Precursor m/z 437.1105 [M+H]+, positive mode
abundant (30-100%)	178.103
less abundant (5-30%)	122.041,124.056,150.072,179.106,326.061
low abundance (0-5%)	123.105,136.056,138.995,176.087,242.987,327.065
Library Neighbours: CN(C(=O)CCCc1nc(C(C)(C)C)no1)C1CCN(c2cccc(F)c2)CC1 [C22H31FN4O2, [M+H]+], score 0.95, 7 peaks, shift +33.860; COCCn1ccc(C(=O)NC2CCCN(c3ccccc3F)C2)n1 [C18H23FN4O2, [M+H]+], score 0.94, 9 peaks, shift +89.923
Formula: C21H22ClFN2O3S
Smiles: O=C(NC1CCCN(c2ccccc2F)C1)C1(S(=O)(=O)c2ccc(Cl)cc2)CC1
Name: 1-(4-chlorobenzenesulfonyl)-N-[1-(2-fluorophenyl)piperidin-3-yl]cyclopropane-1-carboxamide
Instrument: Bruker timsTOF Pro 2
Collision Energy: 40 eV
Ccs: 204.0
